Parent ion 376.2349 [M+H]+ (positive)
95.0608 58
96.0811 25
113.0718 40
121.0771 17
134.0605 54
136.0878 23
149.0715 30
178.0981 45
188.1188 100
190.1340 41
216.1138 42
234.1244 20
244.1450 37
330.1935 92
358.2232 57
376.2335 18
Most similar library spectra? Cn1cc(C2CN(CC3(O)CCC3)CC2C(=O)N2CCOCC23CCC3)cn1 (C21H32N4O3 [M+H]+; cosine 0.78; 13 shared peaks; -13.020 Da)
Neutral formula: C19H29N5O3
Enter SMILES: CN1CCN(C(=O)C2CN(CC3(O)CCC3)CC2c2cnn(C)c2)CC1=O
Instrument: Bruker timsTOF Pro 2
Energy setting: 40 eV
CCS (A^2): 193.7
